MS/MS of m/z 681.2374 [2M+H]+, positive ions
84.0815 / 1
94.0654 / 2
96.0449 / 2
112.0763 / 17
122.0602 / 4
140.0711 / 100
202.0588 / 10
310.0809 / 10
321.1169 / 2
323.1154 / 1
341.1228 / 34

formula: C15H15F3N4O2
fragments: 202.0588 C8H7F3N3+; 140.0711 C7H10NO2+; 122.0602 C7H8NO+; 112.0763 C6H10NO+
smiles: C1CN(C)C(=O)CC1C(=O)Nc1cc(C(F)(F)F)c2cn[nH]c2c1
instrument: Bruker timsTOF Pro 2
collision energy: 60 eV
ccs: 233.6
